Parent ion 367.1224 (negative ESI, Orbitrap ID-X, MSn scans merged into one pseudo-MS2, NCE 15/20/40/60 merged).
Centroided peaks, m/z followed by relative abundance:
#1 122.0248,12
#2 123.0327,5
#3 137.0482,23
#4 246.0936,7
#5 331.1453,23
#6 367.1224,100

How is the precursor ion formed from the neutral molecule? [M+Cl]-. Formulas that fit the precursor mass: C14H20N8S (-0.5 ppm), C18H21FN2O3 (-1.9 ppm), C11H18F2N8O2 (+2.8 ppm), C12H27Cl2FN4O (-4.8 ppm); 26 CHNOPSFCl formulas within 5 ppm. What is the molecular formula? C18H21FN2O3. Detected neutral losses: ClH (hydrogen chloride) to 331.1453. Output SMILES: Cc1cc(=O)c(OCc2ccccc2F)cn1CC(=O)NC(C)C.
